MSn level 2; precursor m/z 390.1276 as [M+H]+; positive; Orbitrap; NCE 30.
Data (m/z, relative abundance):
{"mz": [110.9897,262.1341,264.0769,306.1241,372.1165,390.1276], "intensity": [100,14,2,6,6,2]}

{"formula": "C22H19N3O2S", "groups": "amide, benzene ring, thiophene", "smiles": "CC(C)c1ccc(NC(=O)c2cccs2)c(-c2nc3ccccc3[nH]c2=O)c1"}
